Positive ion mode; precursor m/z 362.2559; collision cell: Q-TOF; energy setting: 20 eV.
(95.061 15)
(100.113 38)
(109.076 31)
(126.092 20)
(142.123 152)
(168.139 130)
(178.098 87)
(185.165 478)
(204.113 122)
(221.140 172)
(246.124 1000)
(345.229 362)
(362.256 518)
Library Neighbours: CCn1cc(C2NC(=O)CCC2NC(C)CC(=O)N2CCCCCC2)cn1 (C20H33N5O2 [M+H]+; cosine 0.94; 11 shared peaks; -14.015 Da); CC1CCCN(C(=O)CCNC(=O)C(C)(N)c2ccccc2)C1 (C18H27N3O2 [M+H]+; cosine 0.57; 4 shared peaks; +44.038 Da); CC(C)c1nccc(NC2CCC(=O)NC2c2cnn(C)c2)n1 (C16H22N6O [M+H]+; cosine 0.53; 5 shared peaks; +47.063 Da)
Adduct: [M+H]+
Candidate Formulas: C19H31N5O2 (+2.3 ppm), C14H32ClN9 (+4.7 ppm), C16H35N5O2S (-7.0 ppm), C24H31N3 (-8.8 ppm), C19H36FNO2S (+9.8 ppm); 14 CHNOPSFCl formulas within 10 ppm
Formula: C19H31N5O2
Precursor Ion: C19H32N5O2+
Fragments: 345.229 C19H29N4O2+; 246.124 C13H16N3O2+; 221.140 C11H17N4O+; 185.165 C10H21N2O+; 142.123 C8H16NO+
Name: (5R,6S)-5-{[4-(azepan-1-yl)-4-oxobutan-2-yl]amino}-6-(1-methyl-1H-pyrazol-4-yl)piperidin-2-one
Smiles: CC(CC(=O)N1CCCCCC1)NC1CCC(=O)NC1c1cnn(C)c1
